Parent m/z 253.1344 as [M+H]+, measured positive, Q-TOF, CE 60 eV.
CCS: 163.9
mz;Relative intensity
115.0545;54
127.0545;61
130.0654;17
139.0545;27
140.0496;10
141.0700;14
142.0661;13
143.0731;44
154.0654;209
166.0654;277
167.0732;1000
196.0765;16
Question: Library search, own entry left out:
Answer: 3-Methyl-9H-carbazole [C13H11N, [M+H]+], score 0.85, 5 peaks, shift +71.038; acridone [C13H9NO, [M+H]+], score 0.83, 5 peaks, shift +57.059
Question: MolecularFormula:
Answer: C16H16N2O
Question: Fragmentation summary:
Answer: 167.0732 C12H9N+, 166.0654 C12H8N+, 154.0654 C11H8N+, 143.0731 C10H9N+, 127.0545 C10H7+
Question: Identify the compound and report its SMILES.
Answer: O=C(NC1CC1)C1CC1c1ccnc2ccccc12
